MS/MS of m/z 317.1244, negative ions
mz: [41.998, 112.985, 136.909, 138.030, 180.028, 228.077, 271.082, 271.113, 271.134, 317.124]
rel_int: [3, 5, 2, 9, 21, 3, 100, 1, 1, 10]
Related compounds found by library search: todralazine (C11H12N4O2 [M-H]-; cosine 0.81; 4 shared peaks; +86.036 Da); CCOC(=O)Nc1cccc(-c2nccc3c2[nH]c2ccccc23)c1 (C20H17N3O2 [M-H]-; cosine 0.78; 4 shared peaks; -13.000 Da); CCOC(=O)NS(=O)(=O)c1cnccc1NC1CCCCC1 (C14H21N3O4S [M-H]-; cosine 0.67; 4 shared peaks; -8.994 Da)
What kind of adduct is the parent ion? [M-H]-
Elemental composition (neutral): C15H18N4O4
What's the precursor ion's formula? C15H17N4O4-
Characteristic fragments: 41.998 = cyanate
SMILES: CCOC(=O)N(C)c1c(N)n(Cc2ccccc2)c(=O)[nH]c1=O
Instrument: Orbitrap ID-X
Collision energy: 30% (normalized)
